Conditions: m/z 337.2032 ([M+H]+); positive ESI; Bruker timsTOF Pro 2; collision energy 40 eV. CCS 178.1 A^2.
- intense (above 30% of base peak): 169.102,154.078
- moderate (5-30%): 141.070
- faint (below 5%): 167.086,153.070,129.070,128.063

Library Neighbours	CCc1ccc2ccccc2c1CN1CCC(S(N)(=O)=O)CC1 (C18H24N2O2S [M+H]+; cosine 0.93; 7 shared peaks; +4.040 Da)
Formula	C20H24N4O
Fragments	169.102 C13H13+; 154.078 C12H10+; 141.070 C11H9+
Smiles	CCc1ccc2ccccc2c1CN1CCOCC1c1ncnn1C
